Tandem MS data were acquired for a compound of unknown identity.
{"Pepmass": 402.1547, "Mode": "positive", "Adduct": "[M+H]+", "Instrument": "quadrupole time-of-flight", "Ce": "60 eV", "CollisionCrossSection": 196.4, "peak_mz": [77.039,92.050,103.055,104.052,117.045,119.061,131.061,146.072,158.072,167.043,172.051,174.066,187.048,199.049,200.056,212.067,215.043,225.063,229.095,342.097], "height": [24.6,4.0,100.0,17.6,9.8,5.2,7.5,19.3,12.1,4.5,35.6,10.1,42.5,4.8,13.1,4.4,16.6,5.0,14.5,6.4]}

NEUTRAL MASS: 401.1463
PRECURSOR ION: C20H19F3N5O+
FRAGMENTS: 342.097 C17H11F3N5+; 229.095 C11H12F3N2+; 225.063 C11H8F3N2+; 215.043 C9H6F3N2O+; 187.048 C8H6F3N2+; 174.066 C9H8N3O+; 172.051 C9H6N3O+; 146.072 C8H8N3+
FORMULA: C20H18F3N5O
RDBE: 13
GROUPS: amide; aniline nitrogen; benzene ring; pyrrolidine; trifluoromethyl
SMILES: O=C(Nc1cc(C(F)(F)F)ccc1N1CCCC1)c1ncn(-c2ccccc2)n1
NAME: 1-phenyl-N-[2-(pyrrolidin-1-yl)-5-(trifluoromethyl)phenyl]-1H-1,2,4-triazole-3-carboxamide
